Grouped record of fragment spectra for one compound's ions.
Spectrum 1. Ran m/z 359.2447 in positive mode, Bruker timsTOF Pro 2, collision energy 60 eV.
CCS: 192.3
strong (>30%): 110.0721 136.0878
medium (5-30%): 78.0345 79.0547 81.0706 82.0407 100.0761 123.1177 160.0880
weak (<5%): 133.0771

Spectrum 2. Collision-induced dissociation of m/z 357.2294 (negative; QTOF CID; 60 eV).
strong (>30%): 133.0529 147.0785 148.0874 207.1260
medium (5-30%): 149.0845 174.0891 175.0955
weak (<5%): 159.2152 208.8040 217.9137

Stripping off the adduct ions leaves 358.2374 from 359.2447 as [M+H]+; 358.2367 from 357.2294 as [M-H]-.
formula: C20H30N4O2
fragments: from the [M+H]+ precursor, 160.0880 C9H10N3+; 136.0878 C7H10N3+; 110.0721 C5H8N3+; 82.0407 C3H4N3+; 81.0706 C6H9+
smiles: COC1CC(c2nc(C3CC3)n[nH]2)N(C(=O)C=C2CCC(C)(C)CC2)C1
